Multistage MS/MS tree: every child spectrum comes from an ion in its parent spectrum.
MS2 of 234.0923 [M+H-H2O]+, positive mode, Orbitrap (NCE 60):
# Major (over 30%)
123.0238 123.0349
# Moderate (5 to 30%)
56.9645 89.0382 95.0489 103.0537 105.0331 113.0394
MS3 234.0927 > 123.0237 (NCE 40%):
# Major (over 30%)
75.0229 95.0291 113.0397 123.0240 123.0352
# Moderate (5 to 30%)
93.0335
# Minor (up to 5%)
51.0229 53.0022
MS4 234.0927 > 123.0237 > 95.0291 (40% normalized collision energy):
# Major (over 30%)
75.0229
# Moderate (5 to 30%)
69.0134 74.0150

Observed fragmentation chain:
C13H13FNO2+ -(C6H9NO)-> C7H4FO+ -(CO)-> C6H4F+
Elemental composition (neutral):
C13H14FNO3
Top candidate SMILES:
O=C(O)C1CCCN(C(=O)c2ccccc2F)C1
